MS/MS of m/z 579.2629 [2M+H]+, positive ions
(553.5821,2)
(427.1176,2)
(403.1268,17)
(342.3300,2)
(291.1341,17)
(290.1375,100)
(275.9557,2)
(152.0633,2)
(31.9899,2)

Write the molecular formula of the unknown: C12H15N7O2. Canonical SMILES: Cn1nnc2c(=O)n(Cc3noc(C(C)(C)C)n3)cnc21. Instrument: Bruker timsTOF Pro 2. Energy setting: stepped 20/40/60 eV. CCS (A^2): 235.7.
